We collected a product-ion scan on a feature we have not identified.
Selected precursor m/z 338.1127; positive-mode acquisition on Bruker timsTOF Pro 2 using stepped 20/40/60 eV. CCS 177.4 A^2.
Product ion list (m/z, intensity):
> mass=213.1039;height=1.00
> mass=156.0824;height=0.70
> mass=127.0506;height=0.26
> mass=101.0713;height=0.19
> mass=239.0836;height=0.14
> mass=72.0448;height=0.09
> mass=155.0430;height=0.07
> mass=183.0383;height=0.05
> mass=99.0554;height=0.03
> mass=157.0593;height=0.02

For [M+H]+ the neutral molecule weighs 338.1127 - 1.0073 = 337.1054.
Accurate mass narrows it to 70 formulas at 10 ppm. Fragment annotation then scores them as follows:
C13H16ClN7O2 +0.1 ppm, 100%
C10H19N5O6S -0.5 ppm, 100%
C12H16N7O3P +0.6 ppm, 100%
C13H15F4N3O3 +1.4 ppm, 100%
Fragment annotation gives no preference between C13H15F4N3O3 and C13H16ClN7O2; C13H15F4N3O3 is the formula (+1.4 ppm, RDBE 6).
Fragment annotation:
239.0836 C11H12FN2O3+, loss of C2H4F3N
213.1039 C10H14FN2O2+, loss of C3H2F3NO
156.0824 C8H11FNO+, loss of C5H5F3N2O2
127.0506 C5H7N2O2+, loss of C8H9F4NO
101.0713 C4H9N2O+, loss of C9H7F4NO2
Here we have 2-({[2-(4-fluorophenoxy)ethyl]carbamoyl}amino)-N-(2,2,2-trifluoroethyl)acetamide, C13H15F4N3O3, whose SMILES is O=C(CNC(=O)NCCOc1ccc(F)cc1)NCC(F)(F)F.
